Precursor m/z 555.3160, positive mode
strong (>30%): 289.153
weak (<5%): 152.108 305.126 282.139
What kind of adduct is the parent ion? [2M+Na]+
Assigned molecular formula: C14H22N2O3
Putative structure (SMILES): CCOC1CC(O)(CNC(=O)c2ccc[nH]2)C1(C)C
Which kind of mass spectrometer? Bruker timsTOF Pro 2
Energy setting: 20 eV
Collision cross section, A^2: 228.3
